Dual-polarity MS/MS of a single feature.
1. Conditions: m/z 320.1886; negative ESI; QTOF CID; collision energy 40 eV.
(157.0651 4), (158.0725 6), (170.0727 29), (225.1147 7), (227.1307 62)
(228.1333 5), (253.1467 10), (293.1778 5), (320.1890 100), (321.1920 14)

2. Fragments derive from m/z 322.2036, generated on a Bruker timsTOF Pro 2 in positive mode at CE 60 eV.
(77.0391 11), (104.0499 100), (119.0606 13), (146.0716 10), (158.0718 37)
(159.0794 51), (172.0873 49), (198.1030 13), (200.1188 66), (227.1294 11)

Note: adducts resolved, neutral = 321.1959 from 320.1886 as [M-H]-, 321.1963 from 322.2036 as [M+H]+.
Suggest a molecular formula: C19H23N5
Major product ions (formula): from the [M+H]+ precursor, 200.1188 C12H14N3+, 172.0873 C10H10N3+, 159.0794 C9H9N3+, 158.0718 C9H8N3+, 104.0499 C7H6N+
What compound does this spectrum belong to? 3-[3-(5-phenyl-1H-1,2,4-triazol-3-yl)piperidin-1-yl]cyclopentane-1-carbonitrile
What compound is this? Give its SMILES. N#CC1CCC(N2CCCC(c3n[nH]c(-c4ccccc4)n3)C2)C1
